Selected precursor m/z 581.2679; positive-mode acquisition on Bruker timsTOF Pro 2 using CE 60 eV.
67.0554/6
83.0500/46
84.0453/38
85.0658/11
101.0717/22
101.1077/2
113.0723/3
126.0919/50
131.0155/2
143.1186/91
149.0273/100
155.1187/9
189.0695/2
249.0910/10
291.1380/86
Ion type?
[2M+H]+
What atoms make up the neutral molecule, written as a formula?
C12H22N2O4S
Degrees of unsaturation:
3
Groups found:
lactam; sulfonamide
Elucidated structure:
CC(C)N1CC(NS(=O)(=O)CC2CCOC2)CC1=O
